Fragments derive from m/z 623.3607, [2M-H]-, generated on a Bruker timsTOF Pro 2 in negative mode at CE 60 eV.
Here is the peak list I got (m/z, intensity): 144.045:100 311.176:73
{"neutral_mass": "312.1838", "formula": "C19H24N2O2", "smiles": "O=C(NCCCC1CCCCC1)c1cc2ccccc2c(=O)[nH]1"}
